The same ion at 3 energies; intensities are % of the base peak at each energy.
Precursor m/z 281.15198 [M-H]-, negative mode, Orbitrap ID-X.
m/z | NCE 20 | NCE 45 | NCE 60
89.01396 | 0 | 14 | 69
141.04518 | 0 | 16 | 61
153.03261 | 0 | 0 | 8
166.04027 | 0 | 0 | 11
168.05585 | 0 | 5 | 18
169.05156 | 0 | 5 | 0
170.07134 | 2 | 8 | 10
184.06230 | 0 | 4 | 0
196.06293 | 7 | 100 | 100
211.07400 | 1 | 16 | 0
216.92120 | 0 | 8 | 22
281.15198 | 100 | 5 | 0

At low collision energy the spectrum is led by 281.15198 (C15H17N6-); at high energy, 196.06293 (C10H6N5-) takes over.
{"formula": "C15H18N6", "smiles": "c1(NC(CC)CC)ccc2nnc(-c3ccccn3)n2n1"}
